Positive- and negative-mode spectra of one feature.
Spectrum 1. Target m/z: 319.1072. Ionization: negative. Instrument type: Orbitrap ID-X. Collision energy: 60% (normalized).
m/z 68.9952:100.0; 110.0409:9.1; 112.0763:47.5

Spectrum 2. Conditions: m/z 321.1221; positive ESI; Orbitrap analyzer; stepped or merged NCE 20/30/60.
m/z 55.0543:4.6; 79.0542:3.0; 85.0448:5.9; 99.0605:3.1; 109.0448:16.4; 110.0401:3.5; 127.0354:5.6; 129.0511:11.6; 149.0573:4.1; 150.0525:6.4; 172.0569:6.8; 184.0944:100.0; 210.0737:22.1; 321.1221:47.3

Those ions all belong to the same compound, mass 320.1145 from 319.1072 as [M-H]-, 320.1148 from 321.1221 as [M+H]+.
Composition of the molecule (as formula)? C14H16F4N2O2. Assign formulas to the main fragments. from the [M+H]+ precursor, 210.0737 C8H11F3NO2+; 184.0944 C7H13F3NO+; 172.0569 C8H8F2NO+; 129.0511 C7H7F2+; 109.0448 C7H6F+. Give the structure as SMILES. O=C(Nc1cccc(F)c1)N1CCC(C(O)C(F)(F)F)CC1.
